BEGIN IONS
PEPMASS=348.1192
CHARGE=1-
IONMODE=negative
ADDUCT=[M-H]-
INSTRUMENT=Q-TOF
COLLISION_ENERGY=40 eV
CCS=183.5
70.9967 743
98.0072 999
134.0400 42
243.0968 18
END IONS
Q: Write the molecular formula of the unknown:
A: C17H20FN3O2S
Q: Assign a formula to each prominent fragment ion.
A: 98.0072 C4H4NS-
Q: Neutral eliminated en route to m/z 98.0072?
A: C13H15FN2O2
Q: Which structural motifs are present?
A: amide, tertiary amine, benzene ring, morpholine, thiazole, aryl fluoride
Q: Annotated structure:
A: Cc1ncsc1C(=O)NCC(c1ccc(F)cc1)N1CCOCC1
Q: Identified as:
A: N-[2-(4-fluorophenyl)-2-(morpholin-4-yl)ethyl]-4-methyl-1,3-thiazole-5-carboxamide
